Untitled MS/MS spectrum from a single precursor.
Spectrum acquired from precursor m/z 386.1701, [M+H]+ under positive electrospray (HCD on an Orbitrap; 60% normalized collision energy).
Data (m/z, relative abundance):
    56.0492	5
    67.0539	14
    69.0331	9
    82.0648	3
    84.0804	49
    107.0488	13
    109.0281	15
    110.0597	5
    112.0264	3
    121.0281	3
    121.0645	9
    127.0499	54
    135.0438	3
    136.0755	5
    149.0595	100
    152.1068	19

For [M+H]+ the neutral molecule weighs 386.1701 - 1.0073 = 385.1628.
Elemental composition C20H23N3O5 (-2.5 ppm, RDBE 11), picked from 43 formulas within 5 ppm.
Sub-formulas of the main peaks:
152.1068 C9H14NO+, loss of C11H10N2O4
149.0595 C9H9O2+, loss of C11H15N3O3
127.0499 C5H7N2O2+, loss of C15H17NO3
121.0645 C8H9O+, loss of C12H15N3O4
109.0281 C6H5O2+, loss of C14H19N3O3
107.0488 C7H7O+, loss of C13H17N3O4
84.0804 C5H10N+, loss of C15H14N2O5; tetrahydropyridinium (piperidine type)
69.0331 C4H5O+, loss of C16H19N3O4
67.0539 C5H7+, loss of C15H17N3O5
Observed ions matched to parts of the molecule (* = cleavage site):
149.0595 *C1Oc2ccccc2OC1C
127.0499 *Oc1ncc(OC)cn1
121.0645 *c1ccccc1OC(*)C
109.0281 *Oc1ccccc1O*
Match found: C20H23N3O5 / COc1cnc(OC2CCN(C(=O)C3Oc4ccccc4OC3C)CC2)nc1
